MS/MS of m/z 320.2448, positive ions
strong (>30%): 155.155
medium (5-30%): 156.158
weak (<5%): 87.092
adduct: [M+H]+
formula: C17H29N5O
fragments: 155.155 C9H19N2+
groups: tertiary amine, urea, piperazine, pyrazole
smiles: CC(C)Cn1cc(NC(=O)N2CCN(C3CCCC3)CC2)cn1
instrument: Bruker timsTOF Pro 2
collision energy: 20 eV
ccs: 186.4
